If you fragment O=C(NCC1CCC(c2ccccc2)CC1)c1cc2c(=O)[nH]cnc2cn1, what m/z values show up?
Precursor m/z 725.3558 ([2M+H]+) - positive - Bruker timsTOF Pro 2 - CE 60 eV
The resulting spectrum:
strong (>30%): 174.0303 [C8H4N3O2+] 191.0569 [C8H7N4O2+] 363.1828 [C21H23N4O2+]
medium (5-30%): 91.0546 [C7H7+] 95.0860 [C7H11+] 105.0701 [C8H9+] 146.0350 [C7H4N3O+] 173.0463 [C8H5N4O+] 173.1335 [C13H17+]
weak (<5%): 81.0706 [C6H9+] 117.0705 [C9H9+] 131.0860 [C10H11+] 203.0569 [C9H7N4O2+] 285.1342 [C15H17N4O2+]
CCS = 278.9
